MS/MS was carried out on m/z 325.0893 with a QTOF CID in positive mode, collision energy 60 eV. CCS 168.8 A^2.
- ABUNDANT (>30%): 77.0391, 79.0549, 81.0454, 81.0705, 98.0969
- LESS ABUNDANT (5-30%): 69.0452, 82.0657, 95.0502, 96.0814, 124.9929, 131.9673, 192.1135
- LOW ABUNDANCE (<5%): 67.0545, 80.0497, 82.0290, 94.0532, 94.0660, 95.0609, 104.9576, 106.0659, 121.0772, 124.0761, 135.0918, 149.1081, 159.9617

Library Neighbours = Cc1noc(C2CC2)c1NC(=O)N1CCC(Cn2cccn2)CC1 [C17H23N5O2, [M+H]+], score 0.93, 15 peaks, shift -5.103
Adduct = [M+H]+
Formula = C14H17ClN4OS
Name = N-(2-chlorothiophen-3-yl)-4-[(1H-pyrazol-1-yl)methyl]piperidine-1-carboxamide
Smiles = O=C(Nc1ccsc1Cl)N1CCC(Cn2cccn2)CC1
